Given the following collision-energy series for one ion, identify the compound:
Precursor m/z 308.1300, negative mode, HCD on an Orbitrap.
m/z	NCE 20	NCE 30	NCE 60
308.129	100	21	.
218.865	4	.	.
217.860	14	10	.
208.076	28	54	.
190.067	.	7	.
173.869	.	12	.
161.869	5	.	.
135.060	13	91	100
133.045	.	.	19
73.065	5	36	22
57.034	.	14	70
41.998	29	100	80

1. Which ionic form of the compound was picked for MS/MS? [M-H]-
2. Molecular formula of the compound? C16H20FNO4
3. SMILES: CC(C)(C)OC(=O)N1CC(C(=O)O)C(c2cccc(F)c2)C1
